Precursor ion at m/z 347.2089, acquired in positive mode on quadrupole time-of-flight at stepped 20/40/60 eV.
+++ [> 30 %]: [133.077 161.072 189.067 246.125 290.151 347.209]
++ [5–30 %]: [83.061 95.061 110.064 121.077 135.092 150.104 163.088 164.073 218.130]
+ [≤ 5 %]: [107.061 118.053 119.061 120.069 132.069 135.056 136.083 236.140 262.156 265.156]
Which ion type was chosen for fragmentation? [M+H]+
Formula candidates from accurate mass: C16H31N2O4P (-1.5 ppm), C18H26N4O3 (+3.3 ppm), C16H23FN8 (-3.9 ppm), C13H26F4N4O2 (+7.0 ppm), C15H27F5N2O (-7.9 ppm); 27 CHNOPSFCl formulas within 10 ppm
Molecular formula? C18H26N4O3
Molecular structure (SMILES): Cn1ccnc1C1C(C(=O)N2CCCCCO2)CCC(=O)N1C1CC1
